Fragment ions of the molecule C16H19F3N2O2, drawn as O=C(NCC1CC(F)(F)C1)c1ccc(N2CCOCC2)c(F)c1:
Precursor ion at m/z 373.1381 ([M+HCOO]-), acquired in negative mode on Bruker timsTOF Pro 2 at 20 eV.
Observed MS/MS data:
large (> 30 %): m/z 307.128,327.133 [C16H18F3N2O2-]
medium (5–30 %): m/z 287.122
small (≤ 5 %): m/z 259.130,287.115,288.130
